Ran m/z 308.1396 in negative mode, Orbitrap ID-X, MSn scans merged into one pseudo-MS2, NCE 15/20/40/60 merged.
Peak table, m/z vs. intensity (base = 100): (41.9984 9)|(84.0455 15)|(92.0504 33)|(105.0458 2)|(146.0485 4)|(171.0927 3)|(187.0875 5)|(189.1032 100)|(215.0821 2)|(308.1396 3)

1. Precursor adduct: [M-H]-
2. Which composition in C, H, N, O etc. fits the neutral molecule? C18H19N3O2
3. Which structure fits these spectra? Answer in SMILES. Cc1ccc(NC(=O)Nc2ccccc2)cc1N1CCCC1=O
